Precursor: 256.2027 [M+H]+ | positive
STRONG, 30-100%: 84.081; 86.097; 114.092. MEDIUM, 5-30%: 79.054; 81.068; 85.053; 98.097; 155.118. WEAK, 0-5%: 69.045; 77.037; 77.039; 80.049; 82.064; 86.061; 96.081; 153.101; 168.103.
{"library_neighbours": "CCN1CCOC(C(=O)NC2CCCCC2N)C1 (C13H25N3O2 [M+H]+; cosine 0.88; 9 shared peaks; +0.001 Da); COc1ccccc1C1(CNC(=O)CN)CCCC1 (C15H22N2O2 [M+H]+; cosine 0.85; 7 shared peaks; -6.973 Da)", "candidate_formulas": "C13H25N3O2 (+2.9 ppm)", "formula": "C13H25N3O2", "fragments": "114.092 C6H12NO+; 86.097 C5H12N+; 84.081 C5H10N+", "name": "1-[1-(4-ethylmorpholine-2-carbonyl)piperidin-2-yl]methanamine", "smiles": "CCN1CCOC(C(=O)N2CCCCC2CN)C1", "instrument": "Bruker timsTOF Pro 2", "collision_energy": "60 eV", "ccs": "165.5"}
